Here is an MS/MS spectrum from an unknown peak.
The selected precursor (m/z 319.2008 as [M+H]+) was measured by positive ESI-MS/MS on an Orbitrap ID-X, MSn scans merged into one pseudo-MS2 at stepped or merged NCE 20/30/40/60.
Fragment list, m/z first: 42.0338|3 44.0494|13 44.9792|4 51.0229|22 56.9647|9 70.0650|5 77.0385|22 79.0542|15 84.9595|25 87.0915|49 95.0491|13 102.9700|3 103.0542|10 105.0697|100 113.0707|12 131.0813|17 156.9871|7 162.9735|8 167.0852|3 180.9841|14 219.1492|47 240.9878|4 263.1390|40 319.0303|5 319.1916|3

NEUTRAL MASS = 318.1943
PRECURSOR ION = C18H27N2O3+
FORMULA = C18H26N2O3
RDBE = 7
GROUPS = amide, carbamate, benzene ring, piperazine
SMILES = CC(C(=O)N1CCN(C(=O)OC(C)(C)C)CC1)c1ccccc1
